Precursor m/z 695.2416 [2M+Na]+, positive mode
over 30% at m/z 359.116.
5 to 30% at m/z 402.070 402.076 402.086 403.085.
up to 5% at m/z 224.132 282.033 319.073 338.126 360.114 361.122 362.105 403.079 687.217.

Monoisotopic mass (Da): 336.1256
Based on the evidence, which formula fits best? C15H20N4O3S
double_bond_equivalents: 8
Assigned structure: Cc1n[nH]c2cc(NC(=O)C3CCCN(S(C)(=O)=O)C3)ccc12
MS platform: Bruker timsTOF Pro 2
Collision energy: 20 eV
CCS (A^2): 239.6
